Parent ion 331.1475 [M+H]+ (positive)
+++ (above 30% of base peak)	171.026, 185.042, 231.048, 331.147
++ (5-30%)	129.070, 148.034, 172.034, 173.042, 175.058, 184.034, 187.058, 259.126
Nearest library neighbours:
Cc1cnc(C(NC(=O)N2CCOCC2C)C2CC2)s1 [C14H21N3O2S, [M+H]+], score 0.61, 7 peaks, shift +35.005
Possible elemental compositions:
C18H22N2O2S (+0.1 ppm), C16H16F2N6 (-0.7 ppm), C11H22N8S2 (-2.0 ppm), C13H23ClN6S (+2.7 ppm); 30 CHNOPSFCl formulas within 5 ppm
Molecular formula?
C18H22N2O2S
Elemental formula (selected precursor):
C18H23N2O2S+
Product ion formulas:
259.126 C15H19N2S+, 231.048 C13H11O2S+, 187.058 C12H11S+, 185.042 C12H9S+, 184.034 C12H8S+, 171.026 C11H7S+, 148.034 C9H8S+
Enter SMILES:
CCOC(=O)C(C#N)(CCN(C)C)c1csc2ccc(C)cc12
Which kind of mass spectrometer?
Orbitrap ID-X, MSn scans merged into one pseudo-MS2
Collision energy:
stepped or merged NCE 20/30/40/60
